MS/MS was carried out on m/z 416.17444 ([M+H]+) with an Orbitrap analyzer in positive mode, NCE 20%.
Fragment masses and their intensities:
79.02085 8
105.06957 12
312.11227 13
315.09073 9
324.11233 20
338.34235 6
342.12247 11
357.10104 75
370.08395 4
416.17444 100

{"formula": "C20H25N5O3S", "smiles": "CCCNC(=O)CSc1nc2c(c(=O)n(Cc3ccc(C)cc3)c(=O)n2C)n1C"}
